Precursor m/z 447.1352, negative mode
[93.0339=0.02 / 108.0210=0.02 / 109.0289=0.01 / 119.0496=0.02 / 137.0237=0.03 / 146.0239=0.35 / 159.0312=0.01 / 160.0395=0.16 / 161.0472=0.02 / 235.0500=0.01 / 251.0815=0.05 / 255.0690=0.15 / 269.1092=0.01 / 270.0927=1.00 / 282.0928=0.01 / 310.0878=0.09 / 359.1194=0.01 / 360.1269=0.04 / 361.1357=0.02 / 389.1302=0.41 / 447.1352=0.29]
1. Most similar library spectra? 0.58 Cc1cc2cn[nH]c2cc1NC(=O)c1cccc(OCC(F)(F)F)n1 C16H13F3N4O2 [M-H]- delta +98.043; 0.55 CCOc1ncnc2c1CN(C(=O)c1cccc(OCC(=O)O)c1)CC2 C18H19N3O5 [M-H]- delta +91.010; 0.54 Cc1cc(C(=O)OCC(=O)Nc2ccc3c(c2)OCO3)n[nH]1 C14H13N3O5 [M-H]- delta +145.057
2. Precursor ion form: [M-H]-
3. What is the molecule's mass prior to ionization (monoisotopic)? 448.1435
4. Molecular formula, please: C25H21FN2O5
5. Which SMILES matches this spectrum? O=C(COc1cccc2c1CCN(Cc1ccc(F)cc1)C2=O)Nc1ccc2c(c1)OCO2
6. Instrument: Orbitrap ID-X
7. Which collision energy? stepped or merged NCE 20/30/60
